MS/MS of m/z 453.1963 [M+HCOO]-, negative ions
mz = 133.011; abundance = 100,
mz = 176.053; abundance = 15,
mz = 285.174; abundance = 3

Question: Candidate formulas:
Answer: C23H28N4OS (-0.7 ppm), C16H30F5N2O2P (+3.9 ppm), C20H38ClO2PS (-9.2 ppm); 103 CHNOPSFCl formulas within 10 ppm
Question: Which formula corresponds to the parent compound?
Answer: C23H28N4OS
Question: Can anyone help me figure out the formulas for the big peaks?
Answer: 176.053 C10H10NS-, 133.011 C8H5S-
Question: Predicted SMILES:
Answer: CC(NC(=O)NCCC1CCN(c2ccncc2)CC1)c1cc2ccccc2s1
Question: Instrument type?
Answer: Bruker timsTOF Pro 2
Question: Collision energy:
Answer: 60 eV
Question: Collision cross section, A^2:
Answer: 207.6
